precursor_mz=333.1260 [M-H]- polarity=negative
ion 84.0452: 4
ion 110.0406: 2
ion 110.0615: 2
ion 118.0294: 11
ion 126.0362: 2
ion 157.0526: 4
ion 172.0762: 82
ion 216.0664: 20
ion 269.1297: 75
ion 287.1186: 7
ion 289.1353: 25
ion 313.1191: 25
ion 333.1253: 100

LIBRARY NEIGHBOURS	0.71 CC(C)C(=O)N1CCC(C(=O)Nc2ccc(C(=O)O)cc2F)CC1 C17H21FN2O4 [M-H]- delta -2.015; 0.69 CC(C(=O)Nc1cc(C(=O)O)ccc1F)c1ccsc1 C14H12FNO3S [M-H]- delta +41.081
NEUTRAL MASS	334.1329
CANDIDATE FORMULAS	C17H19FN2O4 (+1.2 ppm), C12H23ClN6OS (-2.9 ppm), C14H23ClF4O2 (+3.0 ppm), C14H19N6O2P (+7.7 ppm); 64 CHNOPSFCl formulas within 10 ppm
FORMULA	C17H19FN2O4
PRECURSOR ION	C17H18FN2O4-
FRAGMENTS	313.1191 C17H17N2O4-; 289.1353 C16H18FN2O2-; 269.1297 C16H17N2O2-; 216.0664 C12H10NO3-; 172.0762 C11H10NO-
SMILES	N1(C(=O)C2CC2)CCCC(C(=O)Nc2ccc(C(=O)O)cc2F)C1
NAME	4-(1-cyclopropanecarbonylpiperidine-3-amido)-3-fluorobenzoic acid
INSTRUMENT	Bruker timsTOF Pro 2
COLLISION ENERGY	20/40/60 eV combined
CCS	269.1
